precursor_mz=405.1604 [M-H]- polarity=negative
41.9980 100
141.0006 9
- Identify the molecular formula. C19H26N4O4S
- Determine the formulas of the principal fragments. 41.9980 CNO-
- Please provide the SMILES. CC1CCN(CCNC(=O)c2nc(CCS(=O)(=O)c3ccccc3)no2)CC1
- Common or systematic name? 3-[2-(BENZENESULFONYL)ETHYL]-N-[2-(4-METHYLPIPERIDIN-1-YL)ETHYL]-1,2,4-OXADIAZOLE-5-CARBOXAMIDE
- MS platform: Orbitrap ID-X
- Collision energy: NCE 20
